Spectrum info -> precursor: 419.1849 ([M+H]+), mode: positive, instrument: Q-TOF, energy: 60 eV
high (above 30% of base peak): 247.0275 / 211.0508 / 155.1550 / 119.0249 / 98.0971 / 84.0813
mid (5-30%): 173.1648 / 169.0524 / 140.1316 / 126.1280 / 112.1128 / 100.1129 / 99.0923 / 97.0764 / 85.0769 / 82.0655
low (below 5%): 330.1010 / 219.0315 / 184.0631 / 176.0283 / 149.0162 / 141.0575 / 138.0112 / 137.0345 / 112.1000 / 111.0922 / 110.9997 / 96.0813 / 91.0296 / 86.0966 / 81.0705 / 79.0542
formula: C21H27ClN4O3
smiles: CC1CN(C(=O)Nc2ccnc(Oc3ccccc3Cl)c2)CCN1CC(C)(C)O
